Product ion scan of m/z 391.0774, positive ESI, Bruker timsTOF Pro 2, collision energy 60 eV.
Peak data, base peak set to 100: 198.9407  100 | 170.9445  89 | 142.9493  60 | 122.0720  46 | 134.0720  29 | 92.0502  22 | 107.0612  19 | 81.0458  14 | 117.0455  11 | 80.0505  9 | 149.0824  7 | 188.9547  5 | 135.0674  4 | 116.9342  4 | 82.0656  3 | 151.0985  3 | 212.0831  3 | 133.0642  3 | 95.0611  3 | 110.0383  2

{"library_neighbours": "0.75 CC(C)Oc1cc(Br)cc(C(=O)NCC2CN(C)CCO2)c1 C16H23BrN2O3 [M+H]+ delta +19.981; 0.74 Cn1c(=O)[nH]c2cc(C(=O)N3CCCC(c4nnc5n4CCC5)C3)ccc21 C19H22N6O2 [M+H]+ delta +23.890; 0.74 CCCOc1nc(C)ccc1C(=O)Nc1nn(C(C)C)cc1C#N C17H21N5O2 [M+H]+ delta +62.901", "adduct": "[M+H]+", "formula": "C17H19BrN4O2", "fragments": "198.9407 C7H4BrO2+, 170.9445 C6H4BrO+, 142.9493 C5H4Br+, 134.0720 C7H8N3+, 122.0720 C6H8N3+", "smiles": "CC(C)Oc1cc(Br)cc(C(=O)N2CCc3nc(N)ncc3C2)c1"}
